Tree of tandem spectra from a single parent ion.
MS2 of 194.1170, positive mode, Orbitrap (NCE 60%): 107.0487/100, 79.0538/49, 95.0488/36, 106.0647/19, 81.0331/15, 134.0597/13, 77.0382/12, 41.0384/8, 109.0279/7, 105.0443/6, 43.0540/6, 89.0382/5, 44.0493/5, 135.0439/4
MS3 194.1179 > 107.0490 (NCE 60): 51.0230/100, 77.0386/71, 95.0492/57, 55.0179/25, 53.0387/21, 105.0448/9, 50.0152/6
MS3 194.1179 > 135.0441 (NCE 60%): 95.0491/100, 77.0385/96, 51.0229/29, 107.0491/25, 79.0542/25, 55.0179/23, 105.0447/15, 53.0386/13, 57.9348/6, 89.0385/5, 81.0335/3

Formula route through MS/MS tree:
C11H16NO2+ -(C4H9NO)-> C7H7O+
C11H16NO2+ -(C3H9N)-> C8H7O2+
Adduct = [M+H-H2O]+
Formula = C11H17NO3
Smiles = CC(C)NCC(O)c1ccc(O)c(O)c1
Name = Isoproterenol
